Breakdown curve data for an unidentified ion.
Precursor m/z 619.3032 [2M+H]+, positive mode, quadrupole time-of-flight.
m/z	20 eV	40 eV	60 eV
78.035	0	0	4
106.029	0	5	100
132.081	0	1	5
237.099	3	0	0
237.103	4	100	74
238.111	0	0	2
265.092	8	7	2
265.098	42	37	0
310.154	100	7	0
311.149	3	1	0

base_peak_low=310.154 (C18H20N3O2+); base_peak_high=106.029 (C6H4NO+)
Q: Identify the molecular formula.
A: C18H19N3O2
Q: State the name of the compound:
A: (3R)-N-ethyl-2-(pyridine-3-carbonyl)-1,2,3,4-tetrahydroisoquinoline-3-carboxamide
Q: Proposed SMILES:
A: CCNC(=O)C1Cc2ccccc2CN1C(=O)c1cccnc1
